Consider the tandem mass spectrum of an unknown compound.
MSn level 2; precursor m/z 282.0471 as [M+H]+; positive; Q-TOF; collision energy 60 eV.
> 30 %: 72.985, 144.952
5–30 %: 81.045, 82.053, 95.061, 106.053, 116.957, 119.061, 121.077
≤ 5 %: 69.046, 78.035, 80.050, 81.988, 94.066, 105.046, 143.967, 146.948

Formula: C12H12ClN3OS
Smiles: c1cc(Cl)sc1C(=O)NC1CCc2nccn2C1
